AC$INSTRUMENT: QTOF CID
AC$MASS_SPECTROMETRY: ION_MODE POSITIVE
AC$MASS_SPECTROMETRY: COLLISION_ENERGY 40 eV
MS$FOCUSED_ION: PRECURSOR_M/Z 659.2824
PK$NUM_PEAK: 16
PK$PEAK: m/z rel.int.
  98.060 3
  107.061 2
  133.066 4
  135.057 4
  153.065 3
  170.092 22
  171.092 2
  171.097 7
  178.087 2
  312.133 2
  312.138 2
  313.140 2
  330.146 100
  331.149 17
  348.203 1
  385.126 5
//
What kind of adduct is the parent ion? [2M+H]+. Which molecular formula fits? C17H19N3O4. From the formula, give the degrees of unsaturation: 10. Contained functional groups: amide, benzene ring, pyrazole. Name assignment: 2-(1,3-dihydro-2-benzofuran-5-yl)-N-[(3S,4S)-4-(1H-pyrazol-4-yloxy)oxolan-3-yl]acetamide. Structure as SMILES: C1OCC(NC(=O)Cc2ccc3c(c2)COC3)C1Oc1cn[nH]c1.
